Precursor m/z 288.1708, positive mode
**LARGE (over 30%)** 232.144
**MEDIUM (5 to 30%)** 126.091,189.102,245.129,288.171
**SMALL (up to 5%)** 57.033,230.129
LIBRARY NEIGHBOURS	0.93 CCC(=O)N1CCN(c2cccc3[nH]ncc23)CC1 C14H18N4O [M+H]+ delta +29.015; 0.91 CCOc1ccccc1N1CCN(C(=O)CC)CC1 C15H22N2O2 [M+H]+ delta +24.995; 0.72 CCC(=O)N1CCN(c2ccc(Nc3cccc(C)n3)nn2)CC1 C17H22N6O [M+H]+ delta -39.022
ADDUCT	[M+H]+
NEUTRAL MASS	287.1634
FORMULA	C16H21N3O2
SMILES	CCC(=O)N1CCN(CCOc2ccccc2C#N)CC1
INSTRUMENT	Orbitrap ID-X
COLLISION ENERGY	NCE 30
